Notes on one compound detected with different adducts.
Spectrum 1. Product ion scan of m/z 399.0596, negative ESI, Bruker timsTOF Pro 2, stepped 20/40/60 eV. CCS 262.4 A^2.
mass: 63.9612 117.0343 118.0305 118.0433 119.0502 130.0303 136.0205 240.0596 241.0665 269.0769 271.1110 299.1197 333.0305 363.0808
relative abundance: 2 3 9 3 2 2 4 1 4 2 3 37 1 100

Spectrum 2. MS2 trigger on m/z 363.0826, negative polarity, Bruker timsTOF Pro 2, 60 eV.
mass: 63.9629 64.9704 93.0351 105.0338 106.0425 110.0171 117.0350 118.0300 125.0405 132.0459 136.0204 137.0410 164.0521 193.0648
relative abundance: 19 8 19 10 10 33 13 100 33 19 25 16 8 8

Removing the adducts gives 364.0902 from 399.0596 as [M+Cl]-; 364.0899 from 363.0826 as [M-H]-.
Give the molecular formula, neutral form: C17H17FN2O4S
Interpreted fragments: from the [M+Cl]- precursor, 363.0808 C17H16FN2O4S-; 117.0343 C8H5O-
What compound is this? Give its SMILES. COc1ccc(C(C)NS(=O)(=O)Cc2noc3ccccc23)cc1F
